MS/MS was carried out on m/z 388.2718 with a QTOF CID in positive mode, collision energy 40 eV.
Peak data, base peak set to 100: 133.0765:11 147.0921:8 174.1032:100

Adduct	[M+H]+
Candidate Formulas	C13H35ClFN9O (+2.1 ppm), C21H33N5O2 (+2.8 ppm), C18H37ClF3N3 (+4.4 ppm), C16H34ClN9 (+5.0 ppm), C18H37N5O2S (-5.9 ppm); 20 CHNOPSFCl formulas within 10 ppm
Formula	C21H33N5O2
Precursor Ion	C21H34N5O2+
Fragments	174.1032 C10H12N3+; 147.0921 C9H11N2+
Smiles	CCOC1CC(CNC(C)c2cnc3cc(C)nn3c2C)(N2CCOCC2)C1
